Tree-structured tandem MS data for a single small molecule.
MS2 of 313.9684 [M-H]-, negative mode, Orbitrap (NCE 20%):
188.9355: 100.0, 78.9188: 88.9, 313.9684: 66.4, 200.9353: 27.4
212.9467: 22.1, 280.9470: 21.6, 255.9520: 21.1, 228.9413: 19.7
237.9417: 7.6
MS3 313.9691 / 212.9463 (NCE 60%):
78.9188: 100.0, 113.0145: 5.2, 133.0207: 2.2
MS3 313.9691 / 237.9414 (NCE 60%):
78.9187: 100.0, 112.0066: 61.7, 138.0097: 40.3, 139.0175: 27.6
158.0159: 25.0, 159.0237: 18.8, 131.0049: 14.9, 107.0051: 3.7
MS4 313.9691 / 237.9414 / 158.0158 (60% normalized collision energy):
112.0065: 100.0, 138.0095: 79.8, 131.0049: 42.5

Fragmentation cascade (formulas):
C9H6BrFN5O2-, minus C2H3N3O2 gives C7H3BrFN2-
C9H6BrFN5O2-, minus CH4N2O2 gives C8H2BrFN3-
From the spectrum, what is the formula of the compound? C9H7BrFN5O2
Resolved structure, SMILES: Nc1nonc1C(=Nc1ccc(F)c(Br)c1)NO
What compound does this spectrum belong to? IDO-IN-1
